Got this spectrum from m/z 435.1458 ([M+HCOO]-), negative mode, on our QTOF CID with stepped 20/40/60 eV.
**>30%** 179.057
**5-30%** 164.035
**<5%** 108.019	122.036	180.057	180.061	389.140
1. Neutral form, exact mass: 390.1474
2. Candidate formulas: C17H22N6O3S (+0.5 ppm), C17H20ClFN8 (-1.9 ppm), C22H19FN4O2 (-4.1 ppm), C16H27Cl2F3N2O (+6.0 ppm); 132 CHNOPSFCl formulas within 10 ppm
3. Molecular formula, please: C17H22N6O3S
4. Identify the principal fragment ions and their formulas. 389.140 C17H21N6O3S-; 179.057 C7H7N4O2-
5. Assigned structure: C(=O)(CCCn1cnc2c1c(=O)n(C)c(=O)n2C)NCCc1csc(C)n1
6. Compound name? 4-(1,3-dimethyl-2,6-dioxo-2,3,6,7-tetrahydro-1H-purin-7-yl)-N-[2-(2-methyl-1,3-thiazol-4-yl)ethyl]butanamide
